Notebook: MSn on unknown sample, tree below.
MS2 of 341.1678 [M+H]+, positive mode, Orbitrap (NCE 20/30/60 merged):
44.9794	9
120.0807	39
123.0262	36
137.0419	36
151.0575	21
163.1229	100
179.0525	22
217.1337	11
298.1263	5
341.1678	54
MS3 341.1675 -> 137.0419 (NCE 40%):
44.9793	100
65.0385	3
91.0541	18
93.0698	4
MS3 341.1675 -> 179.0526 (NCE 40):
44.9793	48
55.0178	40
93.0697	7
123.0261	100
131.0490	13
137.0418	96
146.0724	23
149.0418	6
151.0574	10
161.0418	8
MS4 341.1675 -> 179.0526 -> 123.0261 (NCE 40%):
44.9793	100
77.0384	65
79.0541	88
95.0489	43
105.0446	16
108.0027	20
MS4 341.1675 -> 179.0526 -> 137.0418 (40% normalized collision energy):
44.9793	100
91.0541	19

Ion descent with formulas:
C20H25N2OS+ -(C12H16N2O)-> C8H9S+
C20H25N2OS+ -(C10H14N2)-> C10H11OS+ -(C3H4O)-> C7H7S+
C20H25N2OS+ -(C10H14N2)-> C10H11OS+ -(C2H2O)-> C8H9S+
FORMULA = C20H24N2OS
SMILES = Cc1ccc(SCCC(=O)N2CCN(c3ccccc3)CC2)cc1
